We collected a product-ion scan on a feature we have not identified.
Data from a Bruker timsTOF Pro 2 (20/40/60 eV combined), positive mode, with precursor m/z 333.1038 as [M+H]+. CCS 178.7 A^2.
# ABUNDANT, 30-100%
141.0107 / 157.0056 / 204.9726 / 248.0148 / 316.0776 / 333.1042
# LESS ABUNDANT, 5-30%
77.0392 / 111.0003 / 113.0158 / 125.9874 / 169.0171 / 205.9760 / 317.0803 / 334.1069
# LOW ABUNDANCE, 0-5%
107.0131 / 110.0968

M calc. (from [M+H]+): 333.1038 - 1.0073 = 332.0965 Da
Taking C14H21ClN2O3S from the 81 candidates at 10 ppm (+1.2 ppm error, RDBE 5).
Top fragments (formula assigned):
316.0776 C14H19ClNO3S+, loss of ammonia (H3N)
248.0148 C9H11ClNO3S+, loss of C5H11N
204.9726 C7H6ClO3S+, loss of C7H16N2
141.0107 C7H6ClO+, loss of C7H16N2O2S
125.9874 C6H3ClO+, loss of C8H19N2O2S
111.0003 C6H4Cl+, loss of C8H18N2O3S
77.0392 C6H5+, loss of C8H17ClN2O3S; phenyl
Structural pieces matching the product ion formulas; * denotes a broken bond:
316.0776 *C(C)C1CCCN(S(=O)(=O)c2ccc(OC)c(Cl)c2)C1
204.9726 *S(=O)(=O)c1ccc(OC)c(Cl)c1
141.0107 *c1ccc(OC)c(Cl)c1
125.9874 *Oc1ccc(*)cc1Cl
Conclusion: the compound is COc1ccc(S(=O)(=O)N2CCCC(C(C)N)C2)cc1Cl, formula C14H21ClN2O3S.
